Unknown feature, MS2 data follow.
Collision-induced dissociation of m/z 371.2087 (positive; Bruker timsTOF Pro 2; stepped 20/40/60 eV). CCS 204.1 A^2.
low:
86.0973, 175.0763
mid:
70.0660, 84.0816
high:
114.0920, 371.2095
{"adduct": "[M+H]+", "formula": "C20H26N4O3", "smiles": "O=C(Nc1cnn(CCN2CCOCC2)c1)c1cccc(C2CCOC2)c1"}
